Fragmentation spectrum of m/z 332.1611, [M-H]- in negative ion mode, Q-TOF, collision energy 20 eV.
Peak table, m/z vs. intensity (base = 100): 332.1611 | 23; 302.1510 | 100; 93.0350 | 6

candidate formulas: C17H23N3O4 (-1.4 ppm), C17H29ClFNS (-2.9 ppm), C20H22F3N (-6.2 ppm), C15H28NO5P (-6.4 ppm), C16H28ClNO4 (-6.9 ppm); 33 CHNOPSFCl formulas within 10 ppm
formula: C17H23N3O4
fragments: 302.1510 C16H20N3O3-, 93.0350 C6H5O-
name: 5-(hydroxymethyl)-3-methyl-N-[(2R,3S)-2-(1,3,5-trimethyl-1H-pyrazol-4-yl)oxolan-3-yl]furan-2-carboxamide
smiles: Cc1cc(CO)oc1C(=O)NC1CCOC1c1c(C)nn(C)c1C
